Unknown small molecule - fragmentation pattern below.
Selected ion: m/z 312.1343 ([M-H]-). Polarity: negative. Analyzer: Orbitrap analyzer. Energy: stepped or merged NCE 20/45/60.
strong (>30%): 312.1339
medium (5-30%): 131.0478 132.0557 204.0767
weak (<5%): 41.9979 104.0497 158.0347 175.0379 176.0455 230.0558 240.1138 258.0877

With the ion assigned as [M-H]-, the free molecule has mass 312.1343 + 1.0073 = 313.1416.
Searched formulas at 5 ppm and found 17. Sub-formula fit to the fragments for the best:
C11H20N7O2P -0.1 ppm, 97%
C12H20ClN7O -0.7 ppm, 92%
C10H16FN9O2 +1.5 ppm, 92%
C17H19N3O3 -3.4 ppm, 100%
C17H19N3O3 explains the most fragment signal, so it is taken as the formula (-3.4 ppm, 10 rings plus double bonds).
Which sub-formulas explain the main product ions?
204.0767 C10H10N3O2-, loss of C7H8O
132.0557 C7H6N3-, loss of C10H12O3
131.0478 C7H5N3-, loss of C10H13O3
41.9979 CNO-, loss of C16H18N2O2; cyanate
Bond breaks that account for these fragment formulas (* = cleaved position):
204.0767 *Nc1ccn2ncc(C(=O)OCC)c2c1
132.0557 *Nc1ccn2ncc(*)c2c1
131.0478 *Nc1ccn2ncc(*)c2c1
We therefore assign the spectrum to CCOC(=O)c1cnn2ccc(NC(=O)C3CC=CCC3)cc12, a compound of formula C17H19N3O3.
